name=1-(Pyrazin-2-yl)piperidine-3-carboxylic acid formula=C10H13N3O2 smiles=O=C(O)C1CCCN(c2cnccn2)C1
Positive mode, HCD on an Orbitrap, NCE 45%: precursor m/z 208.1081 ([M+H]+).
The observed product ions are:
strong (>30%): 81.0446
medium (5-30%): 54.0338 56.0494 82.0524 82.0650 108.0555 108.0807 110.0599 128.0705 134.0712 162.1025 164.1181 208.1080
weak (<5%): 67.0541 69.0446 84.0807 96.0555 100.0756 122.0712 136.0869
